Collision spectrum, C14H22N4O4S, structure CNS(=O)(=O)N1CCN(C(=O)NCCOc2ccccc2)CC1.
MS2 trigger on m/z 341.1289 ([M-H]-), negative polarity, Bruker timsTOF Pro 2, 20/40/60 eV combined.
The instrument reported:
strong (>30%): 178.066
medium (5-30%): 92.990 93.035 93.997 109.008 247.088
